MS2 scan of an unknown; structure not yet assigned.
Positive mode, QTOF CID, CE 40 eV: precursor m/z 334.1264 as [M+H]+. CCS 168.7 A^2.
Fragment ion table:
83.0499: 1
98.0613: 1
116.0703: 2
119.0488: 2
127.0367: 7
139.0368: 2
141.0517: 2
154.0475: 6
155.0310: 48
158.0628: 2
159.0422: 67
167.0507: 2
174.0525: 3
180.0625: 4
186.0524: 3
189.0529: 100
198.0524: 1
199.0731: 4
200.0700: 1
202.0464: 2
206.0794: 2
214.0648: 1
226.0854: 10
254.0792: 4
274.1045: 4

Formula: C15H18F3NO4
Groups: amide, alcohol, methoxy, benzene ring, trifluoromethyl
Smiles: COC(C(=O)NC1COCCC1O)c1ccccc1C(F)(F)F
